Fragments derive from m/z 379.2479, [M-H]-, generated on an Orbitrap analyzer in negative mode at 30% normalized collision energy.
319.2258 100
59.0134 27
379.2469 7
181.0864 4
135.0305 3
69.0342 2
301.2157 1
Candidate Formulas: C17H37ClN4O3 (-0.6 ppm), C15H33FN6O4 (+1.2 ppm), C16H29FN10 (-2.3 ppm), C22H36O5 (-2.9 ppm); 13 CHNOPSFCl formulas within 5 ppm
Formula: C22H36O5
Precursor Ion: C22H35O5-
Fragments: 319.2258 C20H31O3-; 181.0864 C10H13O3-; 59.0134 C2H3O2-
Diagnostic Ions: 59.0134 = acetate or sugar cross-ring ion
Smiles: CC(=O)OC1C(O)C(C)=C(CCC(C)CC(=O)O)C2(C)CCCC(C)(C)C12
